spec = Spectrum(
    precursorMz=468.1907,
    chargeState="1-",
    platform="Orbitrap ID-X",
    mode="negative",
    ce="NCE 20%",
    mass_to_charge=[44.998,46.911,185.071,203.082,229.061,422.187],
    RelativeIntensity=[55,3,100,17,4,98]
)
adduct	[M+HCOO]-
formula	C27H25N3O2
smiles	n1cn(CC(=O)NCCC(c2ccccc2)c2ccccc2)c(=O)cc1-c1ccccc1
